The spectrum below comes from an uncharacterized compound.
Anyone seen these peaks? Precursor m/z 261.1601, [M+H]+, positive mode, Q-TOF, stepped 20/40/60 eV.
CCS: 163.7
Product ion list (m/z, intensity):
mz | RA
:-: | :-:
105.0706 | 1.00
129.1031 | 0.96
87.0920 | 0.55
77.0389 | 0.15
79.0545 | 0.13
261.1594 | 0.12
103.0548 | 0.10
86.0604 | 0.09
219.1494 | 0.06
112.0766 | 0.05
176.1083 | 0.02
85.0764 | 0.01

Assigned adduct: [M+H]+. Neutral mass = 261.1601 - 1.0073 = 260.1528 Da.
Candidates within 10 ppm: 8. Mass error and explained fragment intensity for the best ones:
C8H20N8S -1.3 ppm, 59%
C15H20N2O2 +1.3 ppm, 98%
C12H21FN2O3 -3.1 ppm, 57%
C8H17FN8O +7.3 ppm, 97%
Best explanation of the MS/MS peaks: C15H20N2O2 (+1.3 ppm, RDBE 7).
Here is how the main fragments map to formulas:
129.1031 C6H13N2O+, loss of C9H8O
105.0706 C8H9+, loss of C7H12N2O2
103.0548 C8H7+, loss of C7H14N2O2
87.0920 C4H11N2+, loss of C11H10O2
86.0604 C4H8NO+, loss of C11H13NO
79.0545 C6H7+, loss of C9H14N2O2
77.0389 C6H5+, loss of C9H16N2O2; phenyl
Match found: C15H20N2O2 / CC(=O)N1CCN(C(=O)Cc2ccc(C)cc2)CC1
